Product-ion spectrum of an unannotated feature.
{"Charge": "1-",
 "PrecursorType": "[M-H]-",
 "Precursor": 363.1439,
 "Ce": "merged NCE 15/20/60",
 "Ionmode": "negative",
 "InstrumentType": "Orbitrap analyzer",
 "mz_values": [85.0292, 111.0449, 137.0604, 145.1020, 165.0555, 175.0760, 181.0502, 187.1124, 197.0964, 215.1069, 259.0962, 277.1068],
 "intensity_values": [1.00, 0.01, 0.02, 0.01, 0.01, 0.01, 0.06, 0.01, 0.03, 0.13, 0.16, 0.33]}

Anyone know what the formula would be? C19H24O7. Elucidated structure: C=C(C)C(=O)OC1CC(C)(O)C(=O)CC(O)C(C)=CC2OC(=O)C(=C)C21.
